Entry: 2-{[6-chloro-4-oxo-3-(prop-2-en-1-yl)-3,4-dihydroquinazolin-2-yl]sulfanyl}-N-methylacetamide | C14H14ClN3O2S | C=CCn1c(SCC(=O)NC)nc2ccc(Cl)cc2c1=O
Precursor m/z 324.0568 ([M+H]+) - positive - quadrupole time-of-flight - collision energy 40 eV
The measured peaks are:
(166.0058 100)
(195.9625 12) "C8H3ClNOS+"
(224.9890 17) "C9H6ClN2OS+"
(252.9834 28) "C10H6ClN2O2S+"
(293.0146 22) "C13H10ClN2O2S+"
CCS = 170.0
